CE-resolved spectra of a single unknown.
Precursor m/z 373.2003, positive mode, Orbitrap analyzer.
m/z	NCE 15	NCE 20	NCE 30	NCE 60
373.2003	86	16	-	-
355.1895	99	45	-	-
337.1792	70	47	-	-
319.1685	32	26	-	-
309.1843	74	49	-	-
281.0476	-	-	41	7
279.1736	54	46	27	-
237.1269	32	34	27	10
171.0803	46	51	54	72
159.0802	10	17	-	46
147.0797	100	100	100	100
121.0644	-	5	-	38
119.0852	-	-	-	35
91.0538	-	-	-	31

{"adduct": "[M+H]+", "formula": "C22H28O5", "class": "Hydroxysteroids", "name": "meprednisone", "smiles": "CC12CC(=O)C3C(CCC4=CC(=O)C=CC43C)C1CC(C)C2(O)C(=O)CO"}
